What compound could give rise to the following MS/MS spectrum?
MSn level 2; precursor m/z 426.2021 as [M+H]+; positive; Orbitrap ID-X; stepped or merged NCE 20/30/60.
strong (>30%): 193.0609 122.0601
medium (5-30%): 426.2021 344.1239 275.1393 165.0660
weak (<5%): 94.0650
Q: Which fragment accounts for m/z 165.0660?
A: C8H9N2O2+
Q: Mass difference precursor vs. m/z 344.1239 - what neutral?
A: C6H10
Q: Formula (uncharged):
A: C23H27N3O5
Q: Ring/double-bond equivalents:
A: 12
Q: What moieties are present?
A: amide, benzene ring, pyrimidine
Q: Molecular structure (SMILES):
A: c12ccc(NC(=O)Cn3c4c(c(=O)n(C5CCCCC5)c3=O)CCC4)cc1OCCO2
